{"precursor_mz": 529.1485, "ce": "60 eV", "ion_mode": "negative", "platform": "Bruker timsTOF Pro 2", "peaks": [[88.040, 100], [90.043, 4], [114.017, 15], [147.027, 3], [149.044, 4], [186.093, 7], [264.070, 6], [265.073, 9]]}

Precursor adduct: [2M-H]-. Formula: C13H15NO3S. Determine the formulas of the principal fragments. 264.070 C13H14NO3S-; 186.093 C12H12NO-; 88.040 C3H6NO2-. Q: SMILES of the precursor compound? CC(NC(=O)C1SCCc2ccccc21)C(=O)O.
